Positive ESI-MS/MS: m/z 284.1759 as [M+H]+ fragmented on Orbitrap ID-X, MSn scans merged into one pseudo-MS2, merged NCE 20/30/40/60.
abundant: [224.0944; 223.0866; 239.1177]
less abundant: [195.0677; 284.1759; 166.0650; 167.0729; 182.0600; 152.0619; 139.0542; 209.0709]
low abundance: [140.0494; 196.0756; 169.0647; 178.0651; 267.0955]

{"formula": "C17H21N3O", "smiles": "CN(C)C(=O)Nc1cccc(-c2ccc(N(C)C)cc2)c1", "name": "Atglistatin"}
